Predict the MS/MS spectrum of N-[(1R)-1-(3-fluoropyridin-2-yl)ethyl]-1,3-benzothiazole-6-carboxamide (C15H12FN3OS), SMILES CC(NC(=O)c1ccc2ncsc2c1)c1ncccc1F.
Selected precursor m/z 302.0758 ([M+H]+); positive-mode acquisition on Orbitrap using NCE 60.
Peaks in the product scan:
46.9948/0.095 61.0104/0.059 62.0182/0.220 124.0555/0.272(C7H7FN+) 134.0057/0.573(C7H4NS+) 152.0164/0.261 162.0006/1.000(C8H4NOS+) 162.0125/0.362
